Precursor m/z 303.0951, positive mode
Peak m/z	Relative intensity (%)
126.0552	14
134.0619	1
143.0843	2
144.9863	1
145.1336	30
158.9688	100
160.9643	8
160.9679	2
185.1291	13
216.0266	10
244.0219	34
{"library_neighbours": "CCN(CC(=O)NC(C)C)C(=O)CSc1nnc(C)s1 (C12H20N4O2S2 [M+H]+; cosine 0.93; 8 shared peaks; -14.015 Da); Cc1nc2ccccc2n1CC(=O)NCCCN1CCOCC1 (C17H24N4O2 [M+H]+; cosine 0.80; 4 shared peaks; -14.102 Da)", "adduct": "[M+H]+", "formula": "C11H18N4O2S2", "fragments": "244.0219 C8H10N3O2S2+; 185.1291 C9H17N2O2+; 158.9688 C4H3N2OS2+; 145.1336 C7H17N2O+; 126.0552 C6H8NO2+", "name": "2-[N-ethyl-2-(1,3,4-thiadiazol-2-ylsulfanyl)acetamido]-N-(propan-2-yl)acetamide", "smiles": "CCN(CC(=O)NC(C)C)C(=O)CSc1nncs1", "instrument": "Bruker timsTOF Pro 2", "collision_energy": "20 eV", "ccs": "166.4"}
